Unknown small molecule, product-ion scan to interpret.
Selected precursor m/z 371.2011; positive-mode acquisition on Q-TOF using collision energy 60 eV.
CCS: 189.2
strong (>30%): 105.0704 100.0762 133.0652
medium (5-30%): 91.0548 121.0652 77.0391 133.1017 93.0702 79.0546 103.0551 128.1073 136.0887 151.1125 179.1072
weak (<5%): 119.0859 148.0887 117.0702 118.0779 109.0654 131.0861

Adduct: [M+H]+
Neutral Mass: 370.1926
Precursor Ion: C18H31N2O4S+
Fragments: 133.1017 C10H13+, 121.0652 C8H9O+, 105.0704 C8H9+, 100.0762 C5H10NO+, 93.0702 C7H9+, 91.0548 C7H7+, 79.0546 C6H7+, 77.0391 C6H5+
Diagnostic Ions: 100.0762 = methylene-morpholinium; 91.0548 = benzyl/tropylium; 77.0391 = phenyl
Formula: C18H30N2O4S
Rdbe: 5
Groups: methoxy, tertiary amine, sulfonamide, benzene ring, morpholine
Smiles: COc1cc(C)c(C(C)C)cc1S(=O)(=O)NCCCN1CCOCC1
